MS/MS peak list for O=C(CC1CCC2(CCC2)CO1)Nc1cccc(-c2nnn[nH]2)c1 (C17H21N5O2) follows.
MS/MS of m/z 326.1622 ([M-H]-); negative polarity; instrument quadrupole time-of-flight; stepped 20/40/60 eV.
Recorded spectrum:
mz|I(rel)
103.0418|225
104.0475|139
146.0609|199
171.0658|220
270.1484|358
298.1461|427
298.1588|1000
326.1636|889
